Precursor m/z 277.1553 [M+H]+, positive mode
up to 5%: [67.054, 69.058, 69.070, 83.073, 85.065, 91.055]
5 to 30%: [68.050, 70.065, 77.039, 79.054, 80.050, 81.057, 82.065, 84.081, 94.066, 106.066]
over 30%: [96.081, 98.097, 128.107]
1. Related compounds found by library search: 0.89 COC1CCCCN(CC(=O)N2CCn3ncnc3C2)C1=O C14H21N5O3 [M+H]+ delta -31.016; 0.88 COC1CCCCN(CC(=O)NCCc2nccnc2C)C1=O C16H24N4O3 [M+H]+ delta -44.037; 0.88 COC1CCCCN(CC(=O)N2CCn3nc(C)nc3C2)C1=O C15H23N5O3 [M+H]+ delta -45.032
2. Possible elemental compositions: C15H20N2O3 (+2.3 ppm), C13H17FN6 (-6.7 ppm), C10H20F4N2O2 (+7.0 ppm), C15H20F4 (-7.6 ppm); 14 CHNOPSFCl formulas within 10 ppm
3. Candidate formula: C15H20N2O3
4. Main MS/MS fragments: 128.107 C7H14NO+; 106.066 C7H8N+; 98.097 C6H12N+; 96.081 C6H10N+; 81.057 C5H7N+; 77.039 C6H5+; 70.065 C4H8N+; 68.050 C4H6N+
5. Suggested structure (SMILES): COC(=O)C1CCCCN1CC(=O)Nc1ccccc1
6. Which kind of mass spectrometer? Bruker timsTOF Pro 2
7. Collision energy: 60 eV
8. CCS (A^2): 164.2
